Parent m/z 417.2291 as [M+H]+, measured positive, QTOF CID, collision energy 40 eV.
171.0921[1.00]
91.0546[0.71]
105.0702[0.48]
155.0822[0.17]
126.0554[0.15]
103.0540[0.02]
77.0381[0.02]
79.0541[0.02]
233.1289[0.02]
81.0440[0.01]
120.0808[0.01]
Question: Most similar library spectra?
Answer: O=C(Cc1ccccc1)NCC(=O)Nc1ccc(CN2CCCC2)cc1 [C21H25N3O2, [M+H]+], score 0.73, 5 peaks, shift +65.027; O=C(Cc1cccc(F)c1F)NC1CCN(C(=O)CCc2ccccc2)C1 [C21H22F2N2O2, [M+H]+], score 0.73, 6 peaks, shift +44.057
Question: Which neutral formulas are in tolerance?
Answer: C16H30FN8O2P (+1.2 ppm), C25H28N4O2 (+1.4 ppm), C19H38F2O3S2 (-2.9 ppm), C20H29ClN8 (+3.5 ppm); 95 CHNOPSFCl formulas within 10 ppm
Question: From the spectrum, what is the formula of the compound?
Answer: C25H28N4O2
Question: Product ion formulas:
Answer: 171.0921 C11H11N2+; 105.0702 C8H9+; 91.0546 C7H7+
Question: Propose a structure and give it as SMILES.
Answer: CC(c1ccccc1)N1CC(C(=O)N(C)Cc2cnn(Cc3ccccc3)c2)CC1=O
Question: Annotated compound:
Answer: N-[(1-benzyl-1H-pyrazol-4-yl)methyl]-N-methyl-5-oxo-1-(1-phenylethyl)pyrrolidine-3-carboxamide
